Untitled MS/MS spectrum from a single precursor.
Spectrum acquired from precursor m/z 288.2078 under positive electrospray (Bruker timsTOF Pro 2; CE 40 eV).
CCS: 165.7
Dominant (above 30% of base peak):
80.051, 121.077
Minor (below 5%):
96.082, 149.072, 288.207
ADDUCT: [M+H-H2O]+
FORMULA: C17H27N3O2
GROUPS: amide, alcohol, pyrrolidine
SMILES: Cc1nc(C)c(C(=O)N2CCCC2(CO)CC(C)C)nc1C
